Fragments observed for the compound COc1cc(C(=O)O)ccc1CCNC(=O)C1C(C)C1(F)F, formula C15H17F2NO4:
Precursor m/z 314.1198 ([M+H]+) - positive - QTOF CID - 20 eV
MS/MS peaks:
* 179.0709, 100
* 161.0602, 50
* 296.1097, 45
* 196.0974, 38
* 149.0602, 14
* 119.0308, 14
* 314.1205, 13
* 178.0869, 6
* 135.0811, 3
* 99.0245, 2
